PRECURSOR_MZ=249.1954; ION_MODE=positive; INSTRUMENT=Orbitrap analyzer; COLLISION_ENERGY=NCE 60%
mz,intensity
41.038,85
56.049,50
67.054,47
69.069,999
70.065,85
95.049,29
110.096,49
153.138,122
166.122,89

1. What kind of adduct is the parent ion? [M+H-H2O]+
2. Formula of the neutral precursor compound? C15H26N2O2
3. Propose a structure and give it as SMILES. OC(CN1CCN(C(=O)C2CCCC2)CC1)C1CC1
